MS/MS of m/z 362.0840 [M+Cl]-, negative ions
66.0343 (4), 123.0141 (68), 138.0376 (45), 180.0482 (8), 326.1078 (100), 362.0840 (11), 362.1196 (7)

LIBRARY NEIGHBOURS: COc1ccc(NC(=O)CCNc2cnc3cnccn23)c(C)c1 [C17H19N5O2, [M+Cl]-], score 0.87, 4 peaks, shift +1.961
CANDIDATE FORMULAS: C8H18F5N5OS (-1.9 ppm), C13H23F2NO2S2 (+2.4 ppm), C16H17N5OS (-2.4 ppm), C9H19F5N3O2P (+3.3 ppm), C8H16ClF2N9O (+3.5 ppm); 24 CHNOPSFCl formulas within 5 ppm
FORMULA: C16H17N5OS
FRAGMENTS: 326.1078 C16H16N5OS-, 180.0482 C9H10NOS-, 138.0376 C7H8NS-, 123.0141 C6H5NS-
NAME: 3-({IMIDAZO[1,2-A]PYRAZIN-3-YL}AMINO)-N-[4-(METHYLSULFANYL)PHENYL]PROPANAMIDE
SMILES: CSc1ccc(NC(=O)CCNc2cnc3cnccn23)cc1
INSTRUMENT: Orbitrap ID-X
COLLISION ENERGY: merged NCE 15/20/60
